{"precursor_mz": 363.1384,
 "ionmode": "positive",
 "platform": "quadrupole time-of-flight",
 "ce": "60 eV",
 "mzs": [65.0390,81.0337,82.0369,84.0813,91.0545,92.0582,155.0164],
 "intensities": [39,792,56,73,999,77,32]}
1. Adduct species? [M+H]+
2. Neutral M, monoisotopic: 362.1300
3. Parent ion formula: C18H23N2O4S+
4. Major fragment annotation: 155.0164 C7H7O2S+, 91.0545 C7H7+, 84.0813 C5H10N+, 81.0337 C5H5O+, 65.0390 C5H5+
5. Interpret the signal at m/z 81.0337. C5H5O+
6. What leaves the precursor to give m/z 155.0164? C11H16N2O2
7. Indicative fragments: 84.0813 = tetrahydropyridinium (piperidine type)
8. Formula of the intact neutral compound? C18H22N2O4S
9. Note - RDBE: 9
10. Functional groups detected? amide; sulfonamide; benzene ring; piperidine; furan
11. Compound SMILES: c1(S(=O)(=O)N2CCCCC2C(=O)NCc2ccco2)ccc(C)cc1
